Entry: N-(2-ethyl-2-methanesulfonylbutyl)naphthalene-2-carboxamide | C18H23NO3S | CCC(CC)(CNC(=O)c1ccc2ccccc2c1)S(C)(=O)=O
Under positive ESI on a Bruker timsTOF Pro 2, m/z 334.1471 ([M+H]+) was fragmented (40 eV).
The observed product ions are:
127.055 ... 40 | 129.071 ... 6 | 145.065 ... 2 | 155.050 ... 100
